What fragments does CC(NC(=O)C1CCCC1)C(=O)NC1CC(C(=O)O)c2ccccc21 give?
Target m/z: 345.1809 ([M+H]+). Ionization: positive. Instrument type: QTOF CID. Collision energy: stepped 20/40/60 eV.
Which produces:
m/z;Relative;label
161.060;100;C10H9O2+
133.065;88;C9H9O+
115.055;80;C9H7+
168.102;79;C9H14NO2+
178.087;61;C10H12NO2+
140.107;29;C8H14NO+
117.071;19;C9H9+
185.129;14;C9H17N2O2+
CCS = 184.3
